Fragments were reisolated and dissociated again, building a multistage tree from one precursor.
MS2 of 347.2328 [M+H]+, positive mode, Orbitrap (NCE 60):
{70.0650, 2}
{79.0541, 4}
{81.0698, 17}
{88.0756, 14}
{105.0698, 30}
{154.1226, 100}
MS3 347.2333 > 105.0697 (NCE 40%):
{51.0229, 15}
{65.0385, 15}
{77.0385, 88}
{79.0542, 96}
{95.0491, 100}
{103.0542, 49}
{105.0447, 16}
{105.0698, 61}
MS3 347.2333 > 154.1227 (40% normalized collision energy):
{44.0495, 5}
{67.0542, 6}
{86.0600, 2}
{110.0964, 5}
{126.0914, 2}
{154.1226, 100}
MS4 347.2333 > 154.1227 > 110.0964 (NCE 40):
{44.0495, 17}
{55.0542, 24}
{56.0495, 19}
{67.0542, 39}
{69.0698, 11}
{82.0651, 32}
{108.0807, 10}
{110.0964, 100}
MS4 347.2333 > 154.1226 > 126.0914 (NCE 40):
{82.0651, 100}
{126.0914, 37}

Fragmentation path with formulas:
C20H31N2O3+ -(C12H22N2O3)-> C8H9+
C20H31N2O3+ -(C11H15NO2)-> C9H16NO+ -(C2H4O)-> C7H12N+
C20H31N2O3+ -(C11H15NO2)-> C9H16NO+ -(C2H4)-> C7H12NO+
Formula: C20H30N2O3
Smiles: COCc1cccc(CNC(=O)CC2(N3CCOCC3)CCCC2)c1
